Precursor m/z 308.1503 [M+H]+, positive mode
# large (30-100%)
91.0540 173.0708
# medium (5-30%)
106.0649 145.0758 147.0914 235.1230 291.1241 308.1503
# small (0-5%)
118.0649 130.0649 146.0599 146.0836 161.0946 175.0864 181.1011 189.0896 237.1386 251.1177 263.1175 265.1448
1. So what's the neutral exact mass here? 307.1433
2. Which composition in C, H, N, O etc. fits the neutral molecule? C17H17N5O
3. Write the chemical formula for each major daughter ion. 291.1241 C17H15N4O+; 265.1448 C16H17N4+; 118.0649 C8H8N+; 106.0649 C7H8N+; 91.0540 C7H7+
4. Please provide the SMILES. Nc1c(C(=O)NCc2ccccc2)nnn1Cc1ccccc1
5. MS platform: Orbitrap ID-X
6. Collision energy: NCE 20
